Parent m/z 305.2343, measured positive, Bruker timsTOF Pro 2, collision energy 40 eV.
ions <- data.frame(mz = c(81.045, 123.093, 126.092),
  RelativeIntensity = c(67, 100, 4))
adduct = [M+H]+
neutral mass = 304.2263
formula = C17H28N4O
fragments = 126.092 C7H12NO+; 123.093 C7H11N2+; 81.045 C4H5N2+
smiles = CCCn1cc(CN2CCCC2CN(C(C)=O)C2CC2)cn1
